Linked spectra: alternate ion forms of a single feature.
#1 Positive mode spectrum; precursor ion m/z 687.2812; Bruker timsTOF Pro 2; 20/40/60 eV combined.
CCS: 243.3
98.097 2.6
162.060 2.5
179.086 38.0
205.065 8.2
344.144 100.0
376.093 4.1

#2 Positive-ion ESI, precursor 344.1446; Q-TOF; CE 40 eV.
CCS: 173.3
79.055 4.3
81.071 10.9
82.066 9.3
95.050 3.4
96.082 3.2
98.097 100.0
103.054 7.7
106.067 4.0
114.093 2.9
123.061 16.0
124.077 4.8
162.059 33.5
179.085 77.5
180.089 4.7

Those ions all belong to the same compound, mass 343.1370 from 687.2812 as [2M+H]+; 343.1373 from 344.1446 as [M+H]+.
Formula	C15H22FN3O3S
Fragments	from the [M+H]+ precursor, 162.059 C6H12NO2S+; 123.061 C8H8F+; 98.097 C6H12N+; 82.066 C5H8N+; 81.071 C6H9+
Smiles	NS(=O)(=O)CC1CCN(C(=O)NCCc2ccccc2F)CC1
